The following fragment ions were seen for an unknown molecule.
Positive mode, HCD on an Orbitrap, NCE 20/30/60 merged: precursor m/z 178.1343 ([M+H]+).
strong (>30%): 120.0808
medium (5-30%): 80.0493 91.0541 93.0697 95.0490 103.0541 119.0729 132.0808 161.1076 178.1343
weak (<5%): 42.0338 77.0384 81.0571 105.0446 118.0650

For [M+H]+ the neutral molecule weighs 178.1343 - 1.0073 = 177.1270.
Within 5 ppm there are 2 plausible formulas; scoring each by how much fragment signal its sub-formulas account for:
C10H15N3 +2.4 ppm, 95%
C7H16FN3O -4.0 ppm, 6%
C7H16FN3O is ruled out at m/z 120.0808, a fragment that C10H15N3 explains as C8H10N+.
Fragment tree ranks C10H15N3 first (+2.4 ppm, RDBE 5).
Fragment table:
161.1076 C10H13N2+, loss of ammonia (H3N)
132.0808 C9H10N+, loss of CH6N2
120.0808 C8H10N+, loss of C2H6N2
119.0729 C8H9N+, loss of C2H7N2
103.0541 C8H7+, loss of C2H9N3
93.0697 C7H9+, loss of C3H7N3
91.0541 C7H7+, loss of C3H9N3; benzyl/tropylium
Which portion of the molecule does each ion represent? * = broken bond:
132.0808 *C(C)=NCc1cccc(*)c1
120.0808 *Cc1cccc(CN)c1
119.0729 *Cc1cccc(CN)c1
103.0541 *Cc1cccc(C*)c1
Candidate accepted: CC(N)=NCc1cccc(CN)c1, C10H15N3.
Assign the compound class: Benzene and substituted derivatives / Phenylmethylamines
